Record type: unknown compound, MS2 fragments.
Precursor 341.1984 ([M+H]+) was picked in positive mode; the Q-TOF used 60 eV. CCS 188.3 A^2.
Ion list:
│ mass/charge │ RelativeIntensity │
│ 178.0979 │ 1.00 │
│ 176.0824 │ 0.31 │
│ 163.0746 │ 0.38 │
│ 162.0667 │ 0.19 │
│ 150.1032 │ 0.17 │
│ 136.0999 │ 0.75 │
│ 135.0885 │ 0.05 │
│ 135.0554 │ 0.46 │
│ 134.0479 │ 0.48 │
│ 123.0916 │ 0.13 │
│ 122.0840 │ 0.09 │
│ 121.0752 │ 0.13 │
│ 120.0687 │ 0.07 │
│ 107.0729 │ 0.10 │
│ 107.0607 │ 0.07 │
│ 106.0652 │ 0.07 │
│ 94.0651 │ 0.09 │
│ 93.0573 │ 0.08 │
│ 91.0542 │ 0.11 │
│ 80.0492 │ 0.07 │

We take [M+H]+, so the intact neutral weighs 341.1984 - 1.0073 = 340.1911 Da.
The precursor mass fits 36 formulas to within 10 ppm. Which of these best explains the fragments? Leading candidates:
C16H25FN4O3 +0.2 ppm, 100%
C17H29N2O3P -1.3 ppm, 100%
C19H24N4O2 +3.5 ppm, 100%
C14H25ClN8 +6.0 ppm, 99%
C16H28N4O2S -6.4 ppm, 100%
Equal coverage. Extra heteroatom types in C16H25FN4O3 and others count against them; C19H24N4O2 stands (+3.5 ppm, RDBE 10).
Fragment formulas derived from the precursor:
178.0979 C9H12N3O+, loss of C10H13NO
176.0824 C9H10N3O+, loss of C10H15NO
136.0999 C8H12N2+, loss of C11H13N2O2
135.0554 C7H7N2O+, loss of C12H18N2O
134.0479 C7H6N2O+, loss of C12H19N2O
Substructure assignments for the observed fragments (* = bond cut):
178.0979 *C(=O)NCc1ccnc(N(C)C)c1
176.0824 *C(=O)NCc1ccnc(N(C)C)c1
136.0999 *Cc1ccnc(N(C)C)c1
135.0554 *C(=O)NCc1ccnc(*)c1
Everything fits COc1ccccc1C1CC1NC(=O)NCc1ccnc(N(C)C)c1, a C19H24N4O2 molecule.
